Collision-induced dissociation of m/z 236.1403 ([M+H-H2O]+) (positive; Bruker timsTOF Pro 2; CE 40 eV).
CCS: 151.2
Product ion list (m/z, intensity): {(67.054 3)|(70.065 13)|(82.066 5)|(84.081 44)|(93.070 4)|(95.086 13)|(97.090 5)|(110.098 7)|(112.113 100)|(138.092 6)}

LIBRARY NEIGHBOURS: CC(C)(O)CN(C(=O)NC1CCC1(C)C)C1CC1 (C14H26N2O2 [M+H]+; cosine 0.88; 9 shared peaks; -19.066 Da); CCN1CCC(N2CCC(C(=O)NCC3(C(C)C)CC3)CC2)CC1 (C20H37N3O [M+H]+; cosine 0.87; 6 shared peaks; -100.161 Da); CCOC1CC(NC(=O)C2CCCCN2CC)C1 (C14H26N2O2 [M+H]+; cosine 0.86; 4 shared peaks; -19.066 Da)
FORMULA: C12H19N3O3
PRECURSOR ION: C12H18N3O2+
GROUPS: alcohol, urea, piperidine
NAME: 2-(1-hydroxyethyl)-N-(3-methyl-1,2-oxazol-4-yl)piperidine-1-carboxamide
SMILES: Cc1nocc1NC(=O)N1CCCCC1C(C)O
